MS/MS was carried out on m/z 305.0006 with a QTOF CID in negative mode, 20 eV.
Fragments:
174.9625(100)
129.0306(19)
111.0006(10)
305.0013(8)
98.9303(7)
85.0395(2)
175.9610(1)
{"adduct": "[M-H]-", "candidate_formulas": "C10H11ClN2O5S (+0.5 ppm), C12H7F4O3P (+3.2 ppm), C11H9F2O6P (-8.5 ppm); 81 CHNOPSFCl formulas within 10 ppm", "formula": "C10H11ClN2O5S", "fragments": "174.9625 C6H4ClO2S-; 129.0306 C4H5N2O3-; 111.0006 C6H4Cl-", "smiles": "O=C(O)CNC(=O)CNS(=O)(=O)c1ccccc1Cl", "name": "2-[2-(2-chlorobenzenesulfonamido)acetamido]acetic acid"}
